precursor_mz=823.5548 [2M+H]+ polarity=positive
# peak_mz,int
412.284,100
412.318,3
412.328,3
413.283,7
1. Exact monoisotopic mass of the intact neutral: 411.2747
2. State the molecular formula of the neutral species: C22H33N7O
3. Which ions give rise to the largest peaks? 412.284 C22H34N7O+
4. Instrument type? Bruker timsTOF Pro 2
5. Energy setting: 20 eV
6. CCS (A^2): 275.4
